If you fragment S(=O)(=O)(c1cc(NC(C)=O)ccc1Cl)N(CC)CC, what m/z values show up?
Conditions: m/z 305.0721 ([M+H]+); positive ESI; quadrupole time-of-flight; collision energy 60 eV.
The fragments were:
63.0237 3
72.0810 34
72.9840 25
77.0389 11
90.0338 38
93.0574 3
98.9997 100
104.0497 7
105.0569 7
120.0684 4
121.0760 12
126.0111 23
126.9954 3
140.0281 3
149.1062 2
155.0373 18
CCS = 160.9
